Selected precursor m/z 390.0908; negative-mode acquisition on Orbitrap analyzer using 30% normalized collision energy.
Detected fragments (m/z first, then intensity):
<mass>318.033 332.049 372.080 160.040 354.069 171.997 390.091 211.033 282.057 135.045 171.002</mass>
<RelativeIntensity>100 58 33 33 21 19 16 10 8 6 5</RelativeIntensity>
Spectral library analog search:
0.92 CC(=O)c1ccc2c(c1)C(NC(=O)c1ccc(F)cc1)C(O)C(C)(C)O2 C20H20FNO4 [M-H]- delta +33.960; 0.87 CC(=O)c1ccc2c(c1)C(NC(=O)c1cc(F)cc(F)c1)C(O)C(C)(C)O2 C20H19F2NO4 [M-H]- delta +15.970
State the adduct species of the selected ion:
[M-H]-
So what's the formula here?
C20H19ClFNO4
State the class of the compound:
1-benzopyrans
Functional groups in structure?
amide; ketone; alcohol; benzene ring; aryl fluoride; aryl chloride
Predicted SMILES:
CC(=O)c1ccc2c(c1)C(NC(=O)c1ccc(F)c(Cl)c1)C(O)C(C)(C)O2
Chemical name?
Tonabersat
